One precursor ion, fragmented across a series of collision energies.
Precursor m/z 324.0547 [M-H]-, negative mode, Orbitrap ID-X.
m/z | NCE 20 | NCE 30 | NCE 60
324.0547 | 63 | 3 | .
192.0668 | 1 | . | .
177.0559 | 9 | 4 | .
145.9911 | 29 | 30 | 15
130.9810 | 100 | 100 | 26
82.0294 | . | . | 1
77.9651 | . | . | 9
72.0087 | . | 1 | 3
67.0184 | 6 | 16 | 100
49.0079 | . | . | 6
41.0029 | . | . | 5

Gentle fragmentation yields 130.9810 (C4H3O3S-) as the main ion, while stronger fragmentation makes 67.0184 (C4H3O-) the main ion.
1. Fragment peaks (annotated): 145.9911 C4H4NO3S-; 130.9810 C4H3O3S-; 67.0184 C4H3O-
2. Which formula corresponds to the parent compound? C14H15NO6S
3. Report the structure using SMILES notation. COc1cccc(CC(NS(=O)(=O)c2ccoc2)C(=O)O)c1
